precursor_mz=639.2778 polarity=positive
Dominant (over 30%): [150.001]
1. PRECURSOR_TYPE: [2M+H]+
2. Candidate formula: C16H21N3O2S
3. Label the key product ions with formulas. 150.001 C7H4NOS+
4. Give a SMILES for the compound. CC(C)(C)C1NC(=O)CCC1NC(=O)c1cc2[nH]ccc2s1
5. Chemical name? N-[(2S,3R)-2-tert-butyl-6-oxopiperidin-3-yl]-4H-thieno[3,2-b]pyrrole-2-carboxamide
6. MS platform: Bruker timsTOF Pro 2
7. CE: 60 eV
8. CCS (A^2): 238.4
